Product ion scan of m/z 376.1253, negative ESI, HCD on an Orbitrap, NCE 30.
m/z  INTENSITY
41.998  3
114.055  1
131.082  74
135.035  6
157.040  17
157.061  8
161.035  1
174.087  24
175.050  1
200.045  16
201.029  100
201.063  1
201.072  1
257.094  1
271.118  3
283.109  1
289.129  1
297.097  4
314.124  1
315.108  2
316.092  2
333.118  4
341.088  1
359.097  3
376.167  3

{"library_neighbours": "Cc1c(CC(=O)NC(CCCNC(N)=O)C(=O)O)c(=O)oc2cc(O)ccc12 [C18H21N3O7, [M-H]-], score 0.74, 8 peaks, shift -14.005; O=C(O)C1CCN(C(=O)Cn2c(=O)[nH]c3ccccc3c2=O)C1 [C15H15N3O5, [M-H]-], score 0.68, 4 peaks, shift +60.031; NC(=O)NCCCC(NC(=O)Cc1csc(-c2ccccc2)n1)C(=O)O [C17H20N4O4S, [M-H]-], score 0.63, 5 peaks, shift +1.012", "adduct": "[M-H]-", "formula": "C16H19N5O6", "class": "Organic acids and derivatives / Carboxylic acids and derivatives", "smiles": "NC(=O)NCCCC(NC(=O)Cn1c(=O)[nH]c2ccccc2c1=O)C(=O)O"}
